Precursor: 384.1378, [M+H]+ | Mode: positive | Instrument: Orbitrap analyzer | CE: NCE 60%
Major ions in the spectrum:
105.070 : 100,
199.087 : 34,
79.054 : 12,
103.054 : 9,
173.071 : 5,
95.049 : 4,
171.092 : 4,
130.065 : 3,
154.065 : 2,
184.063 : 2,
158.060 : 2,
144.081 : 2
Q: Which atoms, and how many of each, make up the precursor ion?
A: C20H22N3O3S+
Q: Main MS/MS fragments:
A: 199.087 C12H11N2O+; 173.071 C10H9N2O+; 105.070 C8H9+; 103.054 C8H7+; 79.054 C6H7+
Q: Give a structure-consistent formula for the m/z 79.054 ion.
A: C6H7+
Q: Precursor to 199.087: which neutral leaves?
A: C8H11NO2S
Q: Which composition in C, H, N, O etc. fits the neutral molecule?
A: C20H21N3O3S
Q: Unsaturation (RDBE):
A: 12
Q: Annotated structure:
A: O=c1ccc(-c2ccccc2)nn1CCNS(=O)(=O)CCc1ccccc1
